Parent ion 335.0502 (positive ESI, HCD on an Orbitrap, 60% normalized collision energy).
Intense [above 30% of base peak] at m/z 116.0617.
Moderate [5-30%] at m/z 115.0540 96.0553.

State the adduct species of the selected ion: [M+H]+
What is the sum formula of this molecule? C14H15BrN4O
Write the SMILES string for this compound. CC(NC(=O)C1(c2cccc(Br)c2)CC1)c1ncn[nH]1
